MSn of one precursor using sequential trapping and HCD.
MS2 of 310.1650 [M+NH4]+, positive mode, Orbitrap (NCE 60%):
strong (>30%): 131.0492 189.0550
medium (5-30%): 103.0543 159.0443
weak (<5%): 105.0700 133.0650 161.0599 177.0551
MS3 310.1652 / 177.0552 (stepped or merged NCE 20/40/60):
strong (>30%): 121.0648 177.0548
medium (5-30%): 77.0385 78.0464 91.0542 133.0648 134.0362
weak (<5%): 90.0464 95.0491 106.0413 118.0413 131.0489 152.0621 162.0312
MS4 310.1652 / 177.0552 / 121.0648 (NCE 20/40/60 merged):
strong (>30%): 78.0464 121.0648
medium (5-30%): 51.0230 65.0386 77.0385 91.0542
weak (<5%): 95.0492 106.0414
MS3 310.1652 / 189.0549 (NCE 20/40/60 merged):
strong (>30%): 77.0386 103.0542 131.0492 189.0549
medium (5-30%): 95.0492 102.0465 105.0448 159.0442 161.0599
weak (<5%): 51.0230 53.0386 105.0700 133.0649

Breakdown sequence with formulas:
C16H24NO5+, minus C6H15NO2 gives C10H9O3+, minus C2O2 gives C8H9O+
C16H24NO5+, minus C5H15NO2 gives C11H9O3+
1. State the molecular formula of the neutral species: C16H20O5
2. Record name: 8-(2-hydroxy-3-methoxy-3-methylbutyl)-7-methoxychromen-2-one
3. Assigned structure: COc1ccc2ccc(=O)oc2c1CC(O)C(C)(C)OC
